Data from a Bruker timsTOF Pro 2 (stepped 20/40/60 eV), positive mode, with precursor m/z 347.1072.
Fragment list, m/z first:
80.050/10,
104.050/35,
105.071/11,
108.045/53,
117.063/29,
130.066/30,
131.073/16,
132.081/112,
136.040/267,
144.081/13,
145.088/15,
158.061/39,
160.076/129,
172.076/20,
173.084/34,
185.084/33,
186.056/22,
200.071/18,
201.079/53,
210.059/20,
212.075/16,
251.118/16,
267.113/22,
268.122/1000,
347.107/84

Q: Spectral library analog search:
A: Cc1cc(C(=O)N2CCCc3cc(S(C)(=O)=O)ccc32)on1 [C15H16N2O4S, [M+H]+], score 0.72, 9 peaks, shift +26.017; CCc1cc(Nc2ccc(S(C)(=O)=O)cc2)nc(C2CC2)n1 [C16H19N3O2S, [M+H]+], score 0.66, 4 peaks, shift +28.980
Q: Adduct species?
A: [M+H]+
Q: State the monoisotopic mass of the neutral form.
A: 346.0987
Q: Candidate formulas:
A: C13H21ClF2O6 (+1.3 ppm), C17H18N2O4S (+3.5 ppm), C14H22ClF3O2S (+5.2 ppm), C18H19FN2S2 (+7.4 ppm); 93 CHNOPSFCl formulas within 10 ppm
Q: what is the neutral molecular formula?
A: C17H18N2O4S
Q: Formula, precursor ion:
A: C17H19N2O4S+
Q: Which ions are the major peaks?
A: 268.122 C16H16N2O2+; 160.076 C10H10NO+; 136.040 C7H6NO2+
Q: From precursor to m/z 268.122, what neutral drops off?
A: CH3O2S
Q: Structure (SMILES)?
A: CS(=O)(=O)c1cccc2c1N(C(=O)c1cc(C3CC3)no1)CCC2
